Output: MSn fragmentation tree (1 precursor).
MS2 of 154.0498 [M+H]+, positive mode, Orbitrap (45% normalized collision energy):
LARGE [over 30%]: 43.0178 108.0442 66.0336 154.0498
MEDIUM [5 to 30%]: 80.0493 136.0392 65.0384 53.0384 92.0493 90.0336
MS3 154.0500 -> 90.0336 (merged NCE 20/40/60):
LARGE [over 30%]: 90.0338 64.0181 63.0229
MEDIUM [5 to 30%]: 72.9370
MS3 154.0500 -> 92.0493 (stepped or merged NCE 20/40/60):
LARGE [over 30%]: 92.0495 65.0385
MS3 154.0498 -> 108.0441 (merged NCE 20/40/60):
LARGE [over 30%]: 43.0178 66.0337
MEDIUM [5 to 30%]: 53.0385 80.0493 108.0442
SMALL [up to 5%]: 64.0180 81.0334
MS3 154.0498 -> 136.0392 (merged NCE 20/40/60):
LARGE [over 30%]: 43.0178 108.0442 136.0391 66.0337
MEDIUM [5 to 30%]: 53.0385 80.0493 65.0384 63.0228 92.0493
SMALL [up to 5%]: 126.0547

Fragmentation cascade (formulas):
C7H8NO3+ -(CH4O3)-> C6H4N+
C7H8NO3+ -(CH2O3)-> C6H6N+
C7H8NO3+ -(CH2O2)-> C6H6NO+
C7H8NO3+ -(H2O)-> C7H6NO2+
- Deduce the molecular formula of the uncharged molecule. C7H7NO3
- Likely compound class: Organoheterocyclic compounds > Pyridines and derivatives
- Which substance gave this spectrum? 2-Hydroxy-6-methylisonicotinic acid
- Molecular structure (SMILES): Cc1cc(C(=O)O)cc(=O)[nH]1
